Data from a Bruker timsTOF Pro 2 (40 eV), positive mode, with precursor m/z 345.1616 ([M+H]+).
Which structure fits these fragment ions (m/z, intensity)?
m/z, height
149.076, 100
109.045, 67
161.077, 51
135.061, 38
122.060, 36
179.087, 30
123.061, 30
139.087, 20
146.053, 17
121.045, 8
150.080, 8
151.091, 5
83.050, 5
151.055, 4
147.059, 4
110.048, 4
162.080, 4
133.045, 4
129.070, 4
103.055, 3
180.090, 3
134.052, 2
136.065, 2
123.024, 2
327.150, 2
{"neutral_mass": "344.1536", "precursor_ion": "C19H22FN2O3+", "fragments": "179.087 C11H12FO+; 161.077 C11H10F+; 149.076 C10H10F+; 139.087 C7H11N2O+; 135.061 C9H8F+; 123.061 C8H8F+; 122.060 C7H8NO+; 109.045 C7H6F+", "diagnostic_ions": "109.045 = fluorobenzyl", "formula": "C19H21FN2O3", "rdbe": "10", "groups": "amide, methoxy, benzene ring, pyridine, aryl fluoride", "smiles": "COc1ccnc(CNC(=O)C2(c3cccc(F)c3)CCOCC2)c1"}
